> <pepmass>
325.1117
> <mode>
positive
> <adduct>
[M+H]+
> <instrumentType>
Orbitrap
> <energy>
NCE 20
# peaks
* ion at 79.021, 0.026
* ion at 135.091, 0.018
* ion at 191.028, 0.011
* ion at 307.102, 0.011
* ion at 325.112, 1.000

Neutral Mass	324.1045
Formula	C17H16N4OS
Precursor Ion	C17H17N4OS+
Smiles	Cc1nc2cc(NC(=O)c3ncnc4c3CCCC4)ccc2s1
